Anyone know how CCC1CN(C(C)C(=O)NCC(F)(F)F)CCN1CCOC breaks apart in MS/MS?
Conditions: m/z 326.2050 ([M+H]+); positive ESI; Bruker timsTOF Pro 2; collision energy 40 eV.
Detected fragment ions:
0-5%: m/z 139.124 [C8H15N2+], 154.147 [C9H18N2+], 172.157 [C9H20N2O+], 197.090 [C7H12F3N2O+]
5-30%: m/z 84.081 [C5H10N+], 98.097 [C6H12N+], 111.092 [C6H11N2+], 112.112 [C7H14N+], 124.112 [C8H14N+], 127.123 [C7H15N2+], 130.123 [C7H16NO+], 140.131 [C8H16N2+], 142.123 [C8H16NO+], 143.118 [C7H15N2O+], 326.206 [C14H27F3N3O2+]
30-100%: m/z 70.065 [C4H8N+], 102.091 [C5H12NO+], 125.108 [C7H13N2+], 170.142 [C9H18N2O+], 199.181 [C11H23N2O+]
